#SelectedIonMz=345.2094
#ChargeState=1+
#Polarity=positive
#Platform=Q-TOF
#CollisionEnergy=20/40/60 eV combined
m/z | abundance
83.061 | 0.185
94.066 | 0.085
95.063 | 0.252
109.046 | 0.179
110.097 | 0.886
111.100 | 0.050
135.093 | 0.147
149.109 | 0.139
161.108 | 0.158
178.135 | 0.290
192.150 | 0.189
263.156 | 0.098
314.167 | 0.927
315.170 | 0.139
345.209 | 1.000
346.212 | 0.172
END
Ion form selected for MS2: [M+H]+
Candidate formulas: C16H26F2N4O2 (-0.8 ppm), C19H25FN4O (+2.6 ppm), C14H31F2N2O3P (-5.6 ppm), C14H28N6O2S (+7.8 ppm), C21H28O4 (+9.8 ppm); 31 CHNOPSFCl formulas within 10 ppm
MolecularFormula: C19H25FN4O
Assign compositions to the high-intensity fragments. 314.167 C18H21FN3O+; 263.156 C15H20FN2O+; 110.097 C7H12N+; 109.046 C7H6F+; 83.061 C4H7N2+
Which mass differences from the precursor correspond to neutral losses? CH5N (methylamine) to 314.167
Are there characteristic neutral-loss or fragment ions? 109.046 = fluorobenzyl
Present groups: amide; tertiary amine; benzene ring; piperidine; imidazole; aryl fluoride
Annotation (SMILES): CN1CCCC(CNC(=O)Cc2ccccc2F)C1c1cncn1C
